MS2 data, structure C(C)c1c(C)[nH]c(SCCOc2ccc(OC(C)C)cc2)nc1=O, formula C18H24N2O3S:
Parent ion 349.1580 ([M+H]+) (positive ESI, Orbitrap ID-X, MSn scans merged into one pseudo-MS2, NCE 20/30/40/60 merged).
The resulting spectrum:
<msms>
<peak mz="42.0338" intensity="6"/>
<peak mz="58.9949" intensity="4" annotation="C2H3S+"/>
<peak mz="65.0384" intensity="4" annotation="C5H5+"/>
<peak mz="67.0541" intensity="12" annotation="C5H7+"/>
<peak mz="81.0697" intensity="5" annotation="C6H9+"/>
<peak mz="86.0058" intensity="4"/>
<peak mz="103.0323" intensity="5"/>
<peak mz="109.0283" intensity="6" annotation="C6H5O2+"/>
<peak mz="112.0756" intensity="5"/>
<peak mz="138.0913" intensity="4"/>
<peak mz="197.0743" intensity="100" annotation="C9H13N2OS+"/>
<peak mz="349.1574" intensity="32" annotation="C18H25N2O3S+"/>
</msms>
